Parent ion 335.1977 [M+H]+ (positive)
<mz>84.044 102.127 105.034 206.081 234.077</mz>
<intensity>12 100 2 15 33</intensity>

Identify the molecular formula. C18H26N2O4
Which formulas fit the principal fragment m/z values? 234.077 C12H12NO4+; 206.081 C11H12NO3+; 102.127 C6H16N+; 84.044 C4H6NO+
Telltale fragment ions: 105.034 = benzoyl
Groups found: carboxylic acid; amide; benzene ring
Report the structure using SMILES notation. CCCN(CCC)C(=O)C(CCC(=O)O)NC(=O)c1ccccc1
Name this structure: proglumide
Instrument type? Orbitrap ID-X
Energy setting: 15% (normalized)
